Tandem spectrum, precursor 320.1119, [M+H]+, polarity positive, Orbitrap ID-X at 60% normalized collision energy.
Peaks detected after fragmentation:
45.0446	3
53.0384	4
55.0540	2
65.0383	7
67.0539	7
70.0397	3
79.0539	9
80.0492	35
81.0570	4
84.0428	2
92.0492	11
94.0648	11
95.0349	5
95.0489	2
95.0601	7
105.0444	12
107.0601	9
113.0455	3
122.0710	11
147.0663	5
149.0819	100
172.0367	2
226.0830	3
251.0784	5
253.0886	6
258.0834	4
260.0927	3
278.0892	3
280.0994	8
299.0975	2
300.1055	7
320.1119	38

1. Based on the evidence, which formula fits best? C15H12F3N5
2. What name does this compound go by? N-(3-(trifluoromethyl)phenyl)-6,7-dihydro-5H-cyclopenta(d)(1,2,4)triazolo(1,5-a)pyrimidin-8-amine
3. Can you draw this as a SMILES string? FC(F)(F)c1cccc(Nc2c3c(nc4ncnn24)CCC3)c1
